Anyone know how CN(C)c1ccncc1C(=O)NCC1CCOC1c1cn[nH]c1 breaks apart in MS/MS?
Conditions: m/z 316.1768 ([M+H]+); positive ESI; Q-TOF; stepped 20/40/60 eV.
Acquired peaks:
78.034:4[C5H4N+] 79.041:2[C5H5N+] 84.081:3[C5H10N+] 92.050:5[C6H6N+] 94.065:8 106.052:3[C6H6N2+] 107.060:5[C6H7N2+] 119.061:3[C7H7N2+] 121.076:18[C7H9N2+] 149.072:100[C8H9N2O+] 151.085:3 166.098:8[C8H12N3O+] 178.098:13[C9H12N3O+] 316.177:41[C16H22N5O2+]
CCS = 173.6
